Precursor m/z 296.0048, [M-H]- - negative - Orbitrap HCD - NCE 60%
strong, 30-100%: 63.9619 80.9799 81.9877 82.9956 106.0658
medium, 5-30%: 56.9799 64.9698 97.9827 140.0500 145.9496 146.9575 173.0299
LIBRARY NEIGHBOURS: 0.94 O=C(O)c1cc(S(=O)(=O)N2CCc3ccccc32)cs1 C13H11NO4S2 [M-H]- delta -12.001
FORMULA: C12H11NO4S2
FRAGMENTS: 106.0658 C7H8N-; 82.9956 C4H3S-; 81.9877 C4H2S-; 80.9799 C4HS-; 63.9619 O2S-
SMILES: CN(c1ccccc1)S(=O)(=O)c1csc(C(=O)O)c1
